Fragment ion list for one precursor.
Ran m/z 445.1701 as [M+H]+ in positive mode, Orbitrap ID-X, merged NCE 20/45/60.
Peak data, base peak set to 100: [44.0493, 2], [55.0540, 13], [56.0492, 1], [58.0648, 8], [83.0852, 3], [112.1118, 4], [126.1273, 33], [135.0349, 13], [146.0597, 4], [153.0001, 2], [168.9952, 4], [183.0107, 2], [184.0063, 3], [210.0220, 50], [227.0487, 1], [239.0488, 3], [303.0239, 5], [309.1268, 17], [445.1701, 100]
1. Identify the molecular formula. C22H25FN4O3S
2. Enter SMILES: S(=O)(=O)(NCCN1CCCCC1C)c1ccccc1-c1nc(-c2ccc(F)cc2)no1
3. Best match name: 2-[3-(4-FLUOROPHENYL)-1,2,4-OXADIAZOL-5-YL]-N-[2-(2-METHYLPIPERIDIN-1-YL)ETHYL]BENZENE-1-SULFONAMIDE
